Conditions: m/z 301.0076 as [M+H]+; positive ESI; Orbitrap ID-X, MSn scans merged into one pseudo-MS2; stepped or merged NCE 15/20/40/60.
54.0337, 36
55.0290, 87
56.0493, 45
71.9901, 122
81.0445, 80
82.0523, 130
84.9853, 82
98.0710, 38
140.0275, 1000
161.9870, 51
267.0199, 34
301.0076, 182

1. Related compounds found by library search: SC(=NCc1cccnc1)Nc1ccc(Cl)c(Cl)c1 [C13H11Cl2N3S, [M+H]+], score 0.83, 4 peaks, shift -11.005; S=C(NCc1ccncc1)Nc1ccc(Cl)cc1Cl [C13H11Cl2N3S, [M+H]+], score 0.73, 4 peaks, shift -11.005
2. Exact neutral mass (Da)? 300.0003
3. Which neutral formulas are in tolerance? C11H10Cl2N4S (0.0 ppm), C9H8F3O6P (-2.5 ppm), C7H11ClFN4O2PS (-3.2 ppm), C9H8F4N2OS2 (-3.6 ppm); 35 CHNOPSFCl formulas within 5 ppm
4. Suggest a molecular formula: C11H10Cl2N4S
5. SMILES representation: Cc1cc2n(n1)SC(Nc1cc(Cl)ccc1Cl)N2
6. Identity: N-(2,5-dichlorophenyl)-6-methyl-1,2-dihydropyrazolo[1,5-b][1,2,4]thiadiazol-2-amine
